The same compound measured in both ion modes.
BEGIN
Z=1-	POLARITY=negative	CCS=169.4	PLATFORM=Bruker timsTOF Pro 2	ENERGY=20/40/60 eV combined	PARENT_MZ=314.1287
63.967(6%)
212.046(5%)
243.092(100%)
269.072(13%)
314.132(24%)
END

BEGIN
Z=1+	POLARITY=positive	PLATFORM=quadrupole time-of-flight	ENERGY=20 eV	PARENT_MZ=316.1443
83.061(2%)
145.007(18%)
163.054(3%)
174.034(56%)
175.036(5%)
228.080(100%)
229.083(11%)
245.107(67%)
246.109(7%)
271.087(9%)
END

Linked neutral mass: 315.1360 from 314.1287 as [M-H]-, 315.1370 from 316.1443 as [M+H]+
FORMULA: C12H21N5O3S
FRAGMENTS: from the [M-H]- precursor, 269.072 C10H13N4O3S-; 243.092 C9H15N4O2S-
SMILES: C1CN(S(=O)(=O)c2cnn(C)c2)CCC1NC(=O)NCC
